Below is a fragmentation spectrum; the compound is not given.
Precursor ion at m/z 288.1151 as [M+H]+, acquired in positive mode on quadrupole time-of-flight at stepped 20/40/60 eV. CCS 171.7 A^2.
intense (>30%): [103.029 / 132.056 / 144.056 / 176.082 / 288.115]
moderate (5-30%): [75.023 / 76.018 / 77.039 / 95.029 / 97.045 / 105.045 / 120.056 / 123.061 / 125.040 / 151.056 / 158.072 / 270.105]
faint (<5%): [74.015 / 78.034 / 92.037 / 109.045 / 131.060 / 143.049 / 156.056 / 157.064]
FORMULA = C15H14FN3O2
SMILES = N#Cc1ccc(NCC(O)COc2ccc(F)cc2)nc1
